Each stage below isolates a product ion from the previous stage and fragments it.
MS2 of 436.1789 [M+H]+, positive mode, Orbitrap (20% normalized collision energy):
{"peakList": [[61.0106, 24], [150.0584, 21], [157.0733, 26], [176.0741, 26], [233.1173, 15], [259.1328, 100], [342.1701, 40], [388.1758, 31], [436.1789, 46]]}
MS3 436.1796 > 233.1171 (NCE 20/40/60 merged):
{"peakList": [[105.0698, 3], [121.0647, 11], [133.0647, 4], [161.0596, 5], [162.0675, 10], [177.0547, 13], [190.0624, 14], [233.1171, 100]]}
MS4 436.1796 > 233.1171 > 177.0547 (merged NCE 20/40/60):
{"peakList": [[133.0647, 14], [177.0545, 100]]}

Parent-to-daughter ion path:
C22H30NO6S+ -(C8H13NO3S)-> C14H17O3+ -(C4H8)-> C10H9O3+
Elemental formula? C22H29NO6S. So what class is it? Organic acids and derivatives / Carboxylic acids and derivatives. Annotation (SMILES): CCCCc1cc(=O)oc2c(C)c(OC(C)C(=O)NC(CCSC)C(=O)O)ccc12. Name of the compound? EiM07-16990.
